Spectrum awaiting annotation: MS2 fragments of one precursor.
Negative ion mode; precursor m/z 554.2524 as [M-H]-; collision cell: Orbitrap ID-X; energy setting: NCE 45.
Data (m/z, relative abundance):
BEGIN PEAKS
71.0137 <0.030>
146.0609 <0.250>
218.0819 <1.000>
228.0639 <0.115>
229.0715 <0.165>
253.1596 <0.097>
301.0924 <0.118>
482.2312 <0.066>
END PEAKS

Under [M-H]-, neutral M equals 554.2524 + 1.0073 = 555.2597 Da.
Formula: C32H36F3NO4, +0.1 ppm, RDBE 14 (one of 161 candidates at 5 ppm).
Interpreting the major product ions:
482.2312 C29H31F3NO2-, loss of C3H4O2
253.1596 C18H21O-, loss of C14H14F3NO3
229.0715 C11H10F3NO-, loss of C21H25O3
228.0639 C11H9F3NO-, loss of C21H26O3
218.0819 C12H12NO3-, loss of C20H23F3O
146.0609 C9H8NO-, loss of C23H27F3O3
71.0137 C3H3O2-, loss of C29H32F3NO2
Thus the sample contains Adomeglivant (C32H36F3NO4), drawn as Cc1cc(OC(CCC(F)(F)F)c2ccc(C(=O)NCCC(=O)O)cc2)cc(C)c1-c1ccc(C(C)(C)C)cc1.
A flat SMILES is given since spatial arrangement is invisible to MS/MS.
